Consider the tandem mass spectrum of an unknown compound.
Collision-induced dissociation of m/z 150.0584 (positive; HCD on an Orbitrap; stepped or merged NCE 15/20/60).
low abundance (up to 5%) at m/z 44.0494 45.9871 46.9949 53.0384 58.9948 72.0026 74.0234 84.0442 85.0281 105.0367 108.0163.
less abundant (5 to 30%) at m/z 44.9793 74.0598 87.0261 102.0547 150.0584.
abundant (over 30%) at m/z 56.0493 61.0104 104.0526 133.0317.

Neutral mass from [M+H]+: 150.0584 - 1.0073 = 149.0511 Da.
Within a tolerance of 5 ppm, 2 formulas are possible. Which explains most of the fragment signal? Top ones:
C5H11NO2S +0.5 ppm, 99%
C3H5F2N5 -1.2 ppm, 39%
Evidence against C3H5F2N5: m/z 61.0104 is matched only by C2H5S+ from C5H11NO2S.
Fragment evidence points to C5H11NO2S; deviation +0.5 ppm, 1 rings plus double bonds.
Proposed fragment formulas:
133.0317 C5H9O2S+, loss of ammonia (H3N)
104.0526 C4H10NS+, loss of formic acid (or H2O + CO) (CH2O2)
102.0547 C4H8NO2+, loss of methanethiol (CH4S)
87.0261 C4H7S+, loss of CH5NO2
74.0598 C3H8NO+, loss of C2H4OS
74.0234 C2H4NO2+, loss of C3H8S
61.0104 C2H5S+, loss of C3H7NO2
56.0493 C3H6N+, loss of C2H6O2S
44.9793 CHS+, loss of C4H11NO2
Substructure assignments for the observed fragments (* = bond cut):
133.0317 *C(CCSC)C(=O)O
104.0526 *C(N)CCSC
102.0547 *CCC(N)C(=O)O
87.0261 *C(*)CCSC
The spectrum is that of L-methionine, C5H11NO2S, SMILES CSCCC(N)C(=O)O.
How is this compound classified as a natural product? Amino acids and Peptides; Small peptides
